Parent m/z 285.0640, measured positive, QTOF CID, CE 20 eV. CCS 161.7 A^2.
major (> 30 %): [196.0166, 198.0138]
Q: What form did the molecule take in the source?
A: [M+H]+
Q: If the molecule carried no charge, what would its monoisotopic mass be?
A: 284.0564
Q: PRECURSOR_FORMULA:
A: C12H14ClN2O4+
Q: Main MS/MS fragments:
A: 196.0166 C9H7ClNO2+
Q: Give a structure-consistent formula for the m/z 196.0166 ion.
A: C9H7ClNO2+
Q: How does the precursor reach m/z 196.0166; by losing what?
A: C3H7NO2
Q: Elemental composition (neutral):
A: C12H13ClN2O4
Q: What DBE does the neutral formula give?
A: 7
Q: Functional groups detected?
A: carboxylic acid; amide; benzene ring; aryl chloride
Q: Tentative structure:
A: CC(=O)Nc1ccc(Cl)c(C(=O)NC(C)C(=O)O)c1
Q: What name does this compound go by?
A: (2S)-2-[(2-chloro-5-acetamidophenyl)formamido]propanoic acid
